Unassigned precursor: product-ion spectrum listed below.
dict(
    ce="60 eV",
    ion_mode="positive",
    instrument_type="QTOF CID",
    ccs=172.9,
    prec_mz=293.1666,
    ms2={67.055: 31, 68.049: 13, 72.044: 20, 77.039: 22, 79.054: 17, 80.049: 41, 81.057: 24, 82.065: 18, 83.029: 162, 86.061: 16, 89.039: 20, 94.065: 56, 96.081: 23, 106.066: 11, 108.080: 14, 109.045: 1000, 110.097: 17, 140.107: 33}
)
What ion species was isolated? [M+H]+. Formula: C16H21FN2O2. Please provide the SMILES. O=C(CN1CCOC(C2CC2)C1)NCc1ccccc1F.
